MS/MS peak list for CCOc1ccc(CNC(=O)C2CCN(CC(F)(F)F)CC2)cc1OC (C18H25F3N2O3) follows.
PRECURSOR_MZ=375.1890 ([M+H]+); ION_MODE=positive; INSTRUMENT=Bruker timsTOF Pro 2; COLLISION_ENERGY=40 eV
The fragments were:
# m/z int ion
122.0366 5 C7H6O2+
137.0602 100 C8H9O2+
165.0916 17 C10H13O2+
166.0883 5
194.0794 6 C8H11F3NO+
